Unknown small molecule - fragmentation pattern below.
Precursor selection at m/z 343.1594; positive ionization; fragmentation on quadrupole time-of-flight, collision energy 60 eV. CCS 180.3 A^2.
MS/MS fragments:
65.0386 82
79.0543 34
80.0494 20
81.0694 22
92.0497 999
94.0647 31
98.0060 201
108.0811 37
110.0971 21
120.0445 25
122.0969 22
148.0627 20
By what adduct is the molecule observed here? [M+H]+. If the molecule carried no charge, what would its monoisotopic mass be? 342.1514. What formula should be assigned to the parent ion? C18H23N4OS+. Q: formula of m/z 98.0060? C4H4NS+. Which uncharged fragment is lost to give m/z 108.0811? C11H13N3OS. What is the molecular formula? C18H22N4OS. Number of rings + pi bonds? 10. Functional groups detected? amide, secondary amine, pyridine, piperidine, thiazole. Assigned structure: Cc1cccc(C(=O)N(Cc2nccs2)C2CC23CCNCC3)n1.
